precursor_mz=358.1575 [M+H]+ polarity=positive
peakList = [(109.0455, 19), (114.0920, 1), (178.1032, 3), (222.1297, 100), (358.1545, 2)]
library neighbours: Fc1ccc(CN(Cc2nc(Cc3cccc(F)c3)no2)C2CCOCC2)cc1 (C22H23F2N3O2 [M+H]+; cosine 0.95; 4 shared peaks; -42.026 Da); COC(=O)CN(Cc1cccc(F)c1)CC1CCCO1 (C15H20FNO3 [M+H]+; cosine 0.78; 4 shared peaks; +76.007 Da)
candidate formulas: C16H27ClF3NS (-0.7 ppm), C17H17F2N7 (-3.2 ppm), C19H20FN3O3 (+3.8 ppm), C14H23N5O4S (+8.8 ppm); 68 CHNOPSFCl formulas within 10 ppm
formula: C19H20FN3O3
precursor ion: C19H21FN3O3+
fragments: 222.1297 C13H17FNO+, 178.1032 C11H13FN+, 109.0455 C7H6F+
groups: tertiary amine, benzene ring, furan, aryl fluoride
smiles: Fc1ccc(CN(Cc2nc(-c3ccoc3)no2)C2CCOCC2)cc1
instrument: Bruker timsTOF Pro 2
collision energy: 20 eV
ccs: 184.8
